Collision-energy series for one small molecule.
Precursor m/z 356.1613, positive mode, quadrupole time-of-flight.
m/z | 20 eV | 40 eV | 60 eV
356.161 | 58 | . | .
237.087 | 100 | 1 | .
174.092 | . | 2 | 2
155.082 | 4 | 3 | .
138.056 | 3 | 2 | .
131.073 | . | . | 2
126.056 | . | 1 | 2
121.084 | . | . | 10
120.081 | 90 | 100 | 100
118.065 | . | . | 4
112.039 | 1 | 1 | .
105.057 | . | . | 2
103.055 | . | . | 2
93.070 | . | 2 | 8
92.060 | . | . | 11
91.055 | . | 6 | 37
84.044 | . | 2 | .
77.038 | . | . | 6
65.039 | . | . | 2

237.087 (C11H13N2O4+) rules the low-energy spectrum, and 120.081 (C8H10N+) rules the high-energy one.
Adduct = [M+H]+
Fragments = 237.087 C11H13N2O4+, 120.081 C8H10N+, 91.055 C7H7+
Formula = C19H21N3O4
Smiles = Cc1ccc(N2CC(C(=O)N3CC(c4cc(CO)on4)C3)CC2=O)cc1
Name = 4-{3-[5-(hydroxymethyl)-1,2-oxazol-3-yl]azetidine-1-carbonyl}-1-(4-methylphenyl)pyrrolidin-2-one
